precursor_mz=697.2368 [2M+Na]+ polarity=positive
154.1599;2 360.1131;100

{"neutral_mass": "337.1238", "formula": "C16H17F2N3O3", "instrument": "Bruker timsTOF Pro 2", "collision_energy": "60 eV", "ccs": "261.3"}
